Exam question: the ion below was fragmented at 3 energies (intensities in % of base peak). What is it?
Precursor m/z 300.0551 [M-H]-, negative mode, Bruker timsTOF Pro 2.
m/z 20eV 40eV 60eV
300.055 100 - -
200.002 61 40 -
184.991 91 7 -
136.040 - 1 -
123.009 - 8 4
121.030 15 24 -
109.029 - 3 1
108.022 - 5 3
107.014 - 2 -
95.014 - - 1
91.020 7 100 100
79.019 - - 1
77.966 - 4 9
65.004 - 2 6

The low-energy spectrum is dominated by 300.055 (C12H14NO6S-), the high-energy spectrum by 91.020 (C6H3O-).
Fragments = 200.002 C7H6NO4S-, 184.991 C7H5O4S-, 121.030 C7H5O2-, 91.020 C6H3O-
Formula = C12H15NO6S
Smiles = CC(C)C(NS(=O)(=O)c1cccc2c1OCO2)C(=O)O
